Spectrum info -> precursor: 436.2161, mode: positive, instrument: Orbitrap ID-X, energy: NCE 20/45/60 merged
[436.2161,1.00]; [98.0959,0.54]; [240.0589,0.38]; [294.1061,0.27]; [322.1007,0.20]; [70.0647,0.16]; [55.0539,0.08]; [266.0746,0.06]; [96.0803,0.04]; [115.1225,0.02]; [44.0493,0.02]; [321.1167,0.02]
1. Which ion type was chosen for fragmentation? [M+H]+
2. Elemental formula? C24H29N5OS
3. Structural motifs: amide; tertiary amine; benzene ring; pyridine; piperidine; thiazole
4. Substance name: N-(1-METHYLPIPERIDIN-4-YL)-1-{5-PHENYL-[1,3]THIAZOLO[5,4-B]PYRIDIN-2-YL}PIPERIDINE-4-CARBOXAMIDE
5. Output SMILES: CN1CCC(NC(=O)C2CCN(c3nc4ccc(-c5ccccc5)nc4s3)CC2)CC1
